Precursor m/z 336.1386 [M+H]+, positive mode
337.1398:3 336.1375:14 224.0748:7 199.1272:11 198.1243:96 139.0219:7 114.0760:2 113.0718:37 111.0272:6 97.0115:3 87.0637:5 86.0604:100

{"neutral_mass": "335.1304", "formula": "C16H21N3O3S", "precursor_ion": "C16H22N3O3S+", "fragments": "224.0748 C11H14NO2S+; 198.1243 C9H16N3O2+; 139.0219 C7H7OS+; 113.0718 C5H9N2O+; 111.0272 C6H7S+; 86.0604 C4H8NO+", "groups": "amide, morpholine, thiophene", "smiles": "n1nc(C(C)C)oc1C1COCCN1C(=O)CCc1ccsc1", "instrument": "Bruker timsTOF Pro 2", "collision_energy": "20 eV", "ccs": "172.1"}
